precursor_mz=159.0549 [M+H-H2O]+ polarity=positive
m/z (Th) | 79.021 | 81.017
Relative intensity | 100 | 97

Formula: C9H8N2O2
Instrument: Orbitrap ID-X
Collision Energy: 15% (normalized)
